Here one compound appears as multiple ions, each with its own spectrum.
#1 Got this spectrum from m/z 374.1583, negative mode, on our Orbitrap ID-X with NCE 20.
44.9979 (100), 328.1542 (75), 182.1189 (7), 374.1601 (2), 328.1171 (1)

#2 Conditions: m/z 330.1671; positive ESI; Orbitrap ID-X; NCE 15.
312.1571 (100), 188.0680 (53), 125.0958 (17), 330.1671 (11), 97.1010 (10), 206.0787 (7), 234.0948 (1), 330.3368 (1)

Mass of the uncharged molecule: 329.1601 from 374.1583 as [M+HCOO]-, 329.1598 from 330.1671 as [M+H]+.
1. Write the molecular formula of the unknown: C17H22F3NO2
2. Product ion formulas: from the [M+HCOO]- precursor, 328.1542 C17H21F3NO2-, 182.1189 C10H16NO2-
3. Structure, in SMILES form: O=C(CC1CCCCC1)NCC(O)c1ccc(C(F)(F)F)cc1
